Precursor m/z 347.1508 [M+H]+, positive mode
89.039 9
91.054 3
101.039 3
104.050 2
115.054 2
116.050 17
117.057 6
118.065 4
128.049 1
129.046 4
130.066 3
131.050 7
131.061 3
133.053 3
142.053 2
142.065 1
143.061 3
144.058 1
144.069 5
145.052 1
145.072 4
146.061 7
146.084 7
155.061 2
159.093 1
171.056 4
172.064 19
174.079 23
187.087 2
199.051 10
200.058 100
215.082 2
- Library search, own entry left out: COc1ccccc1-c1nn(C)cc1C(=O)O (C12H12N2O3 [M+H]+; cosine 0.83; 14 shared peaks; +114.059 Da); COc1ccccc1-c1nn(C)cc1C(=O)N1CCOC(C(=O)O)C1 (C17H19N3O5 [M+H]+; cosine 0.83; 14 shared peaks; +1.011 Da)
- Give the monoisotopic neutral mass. 346.1430
- Candidate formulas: C20H18N4O2 (+1.6 ppm), C20H26OS2 (+2.9 ppm), C16H14N10 (+9.3 ppm); 72 CHNOPSFCl formulas within 10 ppm
- Provide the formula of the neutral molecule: C20H18N4O2
- Major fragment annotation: 200.058 C11H8N2O2+; 199.051 C11H7N2O2+; 174.079 C10H10N2O+; 172.064 C10H8N2O+; 116.050 C8H6N+
- Which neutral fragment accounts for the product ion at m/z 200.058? C9H11N2
- Structural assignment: COc1ccccc1-c1nn(C)cc1C(=O)NCc1cccc(C#N)c1
- Instrument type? Bruker timsTOF Pro 2
- Collision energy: 60 eV
- CCS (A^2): 188.7
